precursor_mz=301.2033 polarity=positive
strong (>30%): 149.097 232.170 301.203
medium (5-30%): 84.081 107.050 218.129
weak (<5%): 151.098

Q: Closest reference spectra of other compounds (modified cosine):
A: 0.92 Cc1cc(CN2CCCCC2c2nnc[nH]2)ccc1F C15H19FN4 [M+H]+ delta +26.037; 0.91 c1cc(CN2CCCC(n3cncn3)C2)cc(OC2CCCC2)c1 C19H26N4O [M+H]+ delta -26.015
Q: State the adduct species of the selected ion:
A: [M+H]+
Q: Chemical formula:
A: C17H24N4O
Q: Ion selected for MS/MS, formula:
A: C17H25N4O+
Q: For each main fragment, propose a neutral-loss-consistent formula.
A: 232.170 C15H22NO+; 149.097 C10H13O+; 84.081 C5H10N+
Q: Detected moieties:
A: tertiary amine; benzene ring; pyrrolidine
Q: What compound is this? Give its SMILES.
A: CC(C)Oc1cccc(CN2CCCC2Cn2cncn2)c1
Q: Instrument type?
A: Bruker timsTOF Pro 2
Q: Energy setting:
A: 20 eV
Q: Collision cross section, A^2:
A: 174.6
